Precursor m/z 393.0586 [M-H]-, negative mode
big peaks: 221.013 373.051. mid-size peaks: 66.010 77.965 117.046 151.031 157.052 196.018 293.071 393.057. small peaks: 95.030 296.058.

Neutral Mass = 394.0660
Formula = C15H12F2N6O3S
Groups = aniline nitrogen, sulfonamide, benzene ring, aryl fluoride
Smiles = Nc1nc(Nc2ccc(S(N)(=O)=O)cc2)nn1C(=O)c1c(F)cccc1F
Instrument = Orbitrap ID-X, MSn scans merged into one pseudo-MS2
Collision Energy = stepped or merged NCE 15/20/40/60
